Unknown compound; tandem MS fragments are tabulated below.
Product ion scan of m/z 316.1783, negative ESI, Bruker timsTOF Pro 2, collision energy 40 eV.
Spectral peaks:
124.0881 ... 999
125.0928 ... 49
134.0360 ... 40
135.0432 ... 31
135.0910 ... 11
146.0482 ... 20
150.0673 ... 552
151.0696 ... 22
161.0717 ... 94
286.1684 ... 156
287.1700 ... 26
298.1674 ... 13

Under [M-H]-, neutral M equals 316.1783 + 1.0073 = 317.1856 Da.
The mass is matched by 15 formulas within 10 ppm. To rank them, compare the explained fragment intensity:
C16H23N5O2 +1.3 ppm, 95%
C13H24FN5O3 -2.3 ppm, 90%
C14H28N3O3P -3.9 ppm, 90%
C13H27N5O2S -9.4 ppm, 89%
The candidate C16H23N5O2 wins on explained fragment intensity; error +1.3 ppm, RDBE 8.
Annotated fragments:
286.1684 C15H20N5O-, loss of formaldehyde (CH2O)
161.0717 C9H9N2O-, loss of C7H13N3O
150.0673 C7H8N3O-, loss of C9H14N2O
134.0360 C6H4N3O-, loss of C10H18N2O
124.0881 C6H10N3-, loss of C10H12N2O2
Fragmentation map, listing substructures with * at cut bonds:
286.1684 *CC(C(=O)Nc1cc(C(C)C)n[nH]1)C(*)c1cnn(C)c1C
150.0673 *C(=O)Nc1cc(C(C)C)n[nH]1
124.0881 *Nc1cc(C(C)C)n[nH]1
Hence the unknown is c1(C2OCCC2C(=O)Nc2cc(C(C)C)n[nH]2)cnn(C)c1C, corresponding to C16H23N5O2.
